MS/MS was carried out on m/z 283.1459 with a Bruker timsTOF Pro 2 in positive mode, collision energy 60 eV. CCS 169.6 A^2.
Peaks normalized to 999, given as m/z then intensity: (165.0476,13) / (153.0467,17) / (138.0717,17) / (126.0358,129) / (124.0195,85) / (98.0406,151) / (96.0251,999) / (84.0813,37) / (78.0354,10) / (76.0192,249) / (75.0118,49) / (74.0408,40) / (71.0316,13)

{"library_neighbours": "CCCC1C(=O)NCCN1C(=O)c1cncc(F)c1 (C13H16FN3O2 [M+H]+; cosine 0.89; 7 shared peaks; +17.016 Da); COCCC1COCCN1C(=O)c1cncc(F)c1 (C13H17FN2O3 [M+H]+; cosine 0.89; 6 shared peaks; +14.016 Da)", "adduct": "[M+H]+", "neutral_mass": "282.1380", "candidate_formulas": "C14H19FN2O3 (+2.3 ppm), C10H18N8S (+3.9 ppm), C8H20FN6O2P (+6.0 ppm), C14H22ClF3 (+8.5 ppm); 24 CHNOPSFCl formulas within 10 ppm", "formula": "C14H19FN2O3", "fragments": "126.0358 C6H5FNO+, 124.0195 C6H3FNO+, 98.0406 C5H5FN+, 96.0251 C5H3FN+, 84.0813 C5H10N+", "groups": "amide, methoxy, pyridine, morpholine, aryl fluoride", "smiles": "COCC1CN(C(=O)c2cncc(F)c2)CC(C)(C)O1"}
